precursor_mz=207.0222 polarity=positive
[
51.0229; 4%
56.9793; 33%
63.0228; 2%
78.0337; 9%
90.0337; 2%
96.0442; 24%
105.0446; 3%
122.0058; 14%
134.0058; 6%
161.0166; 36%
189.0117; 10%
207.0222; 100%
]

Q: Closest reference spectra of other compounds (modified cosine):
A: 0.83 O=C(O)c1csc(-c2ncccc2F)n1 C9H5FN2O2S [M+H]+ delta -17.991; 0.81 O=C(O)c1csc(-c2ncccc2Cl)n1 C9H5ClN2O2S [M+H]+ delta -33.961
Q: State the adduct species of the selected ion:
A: [M+H]+
Q: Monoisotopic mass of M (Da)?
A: 206.0150
Q: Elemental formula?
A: C9H6N2O2S
Q: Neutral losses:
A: H2O (water) to 189.0117; CH2O2 (formic acid (or H2O + CO)) to 161.0166
Q: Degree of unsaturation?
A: 8
Q: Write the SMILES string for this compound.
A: c1cccnc1-c1nc(C(=O)O)cs1
Q: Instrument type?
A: Orbitrap ID-X, MSn scans merged into one pseudo-MS2
Q: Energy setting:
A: merged NCE 15/20/40/45/60
